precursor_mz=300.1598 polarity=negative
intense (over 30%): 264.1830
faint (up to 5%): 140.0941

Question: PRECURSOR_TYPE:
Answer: [M+Cl]-
Question: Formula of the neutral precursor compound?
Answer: C13H23N5O
Question: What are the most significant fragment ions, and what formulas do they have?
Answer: 264.1830 C13H22N5O-
Question: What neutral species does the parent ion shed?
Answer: ClH (hydrogen chloride) to 264.1830
Question: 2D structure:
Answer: [nH]1nnc(C(C)CN(C)C(=O)C2CCCC2(C)C)n1
Question: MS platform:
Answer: Orbitrap ID-X
Question: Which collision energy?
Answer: 20% (normalized)
